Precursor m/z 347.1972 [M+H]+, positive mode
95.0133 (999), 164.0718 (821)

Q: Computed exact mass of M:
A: 346.1893
Q: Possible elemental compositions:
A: C19H26N2O4 (+1.9 ppm), C16H30ClF3O2 (+3.7 ppm), C13H27N6O3P (+4.9 ppm), C9H25ClF2N10 (-6.1 ppm), C19H29ClF2O (+7.0 ppm); 38 CHNOPSFCl formulas within 10 ppm
Q: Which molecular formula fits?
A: C19H26N2O4
Q: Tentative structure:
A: CCOC1CC(NC(=O)C2CCCN2C(=O)c2ccco2)C12CCC2
Q: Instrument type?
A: Bruker timsTOF Pro 2
Q: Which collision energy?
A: 40 eV
Q: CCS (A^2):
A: 184.0
